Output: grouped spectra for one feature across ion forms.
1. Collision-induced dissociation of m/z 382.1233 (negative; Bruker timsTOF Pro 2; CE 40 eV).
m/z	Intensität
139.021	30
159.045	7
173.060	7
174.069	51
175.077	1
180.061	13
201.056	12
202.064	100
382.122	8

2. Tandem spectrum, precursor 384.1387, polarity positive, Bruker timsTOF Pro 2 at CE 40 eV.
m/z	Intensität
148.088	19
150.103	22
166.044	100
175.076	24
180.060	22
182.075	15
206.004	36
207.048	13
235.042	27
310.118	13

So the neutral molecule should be 383.1306 from 382.1233 as [M-H]-, 383.1314 from 384.1387 as [M+H]+.
Molecular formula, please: C20H21N3O3S
Q: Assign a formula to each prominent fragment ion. from the [M+H]+ precursor, 235.042 C12H11O3S+; 180.060 C8H10N3S+; 175.076 C11H11O2+; 166.044 C7H8N3S+; 150.103 C8H12N3+
Write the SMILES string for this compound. c1(=O)cc(CSc2nnc(C3CC3)n2C2CC2)c2cc(CC)c(O)cc2o1
